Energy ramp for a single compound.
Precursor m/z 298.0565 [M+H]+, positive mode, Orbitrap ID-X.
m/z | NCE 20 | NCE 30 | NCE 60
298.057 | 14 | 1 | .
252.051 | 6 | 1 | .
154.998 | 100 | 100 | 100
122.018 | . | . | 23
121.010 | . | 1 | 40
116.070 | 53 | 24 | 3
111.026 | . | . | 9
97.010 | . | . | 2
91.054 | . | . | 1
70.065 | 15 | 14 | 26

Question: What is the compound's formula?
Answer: C13H15NO3S2
Question: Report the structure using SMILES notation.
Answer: O=C(O)C1CCCN1C(=O)C1SCCc2sccc21
